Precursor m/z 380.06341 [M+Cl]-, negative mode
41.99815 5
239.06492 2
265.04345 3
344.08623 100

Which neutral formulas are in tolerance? C20H15N3OS (+1.2 ppm), C12H16F5N3OS (+1.7 ppm), C11H24ClN3O3S2 (-2.2 ppm), C10H21FN3O5PS (+4.8 ppm); 45 CHNOPSFCl formulas within 5 ppm. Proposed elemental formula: C20H15N3OS. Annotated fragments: 344.08623 C20H14N3OS-; 265.04345 C15H9N2OS-; 41.99815 CNO-. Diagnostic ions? 41.99815 = cyanate. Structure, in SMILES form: c1cc(NC(=O)c2cccnc2)ccc1-c1nc2ccc(C)cc2s1. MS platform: Orbitrap ID-X, MSn scans merged into one pseudo-MS2. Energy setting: NCE 15/20/40/60 merged.
